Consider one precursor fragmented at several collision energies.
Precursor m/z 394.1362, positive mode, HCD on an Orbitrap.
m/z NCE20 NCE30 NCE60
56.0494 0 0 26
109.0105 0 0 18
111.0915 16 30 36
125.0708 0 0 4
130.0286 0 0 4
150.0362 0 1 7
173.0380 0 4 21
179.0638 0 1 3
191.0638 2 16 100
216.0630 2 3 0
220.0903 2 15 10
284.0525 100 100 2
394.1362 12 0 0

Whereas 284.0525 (C11H14N3O2S2+) is the most intense fragment under gentle conditions, 191.0638 (C10H11N2S+) prevails under harsh ones.
Anyone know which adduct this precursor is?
[M+H]+
Which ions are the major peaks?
284.0525 C11H14N3O2S2+; 220.0903 C11H14N3S+; 191.0638 C10H11N2S+; 173.0380 C6H9N2O2S+; 111.0915 C6H11N2+
Elemental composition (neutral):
C17H23N5O2S2
Write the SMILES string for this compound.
Cc1nn(CCNS(=O)(=O)c2c(C)nn(C)c2C)c(C)c1-c1ccsc1
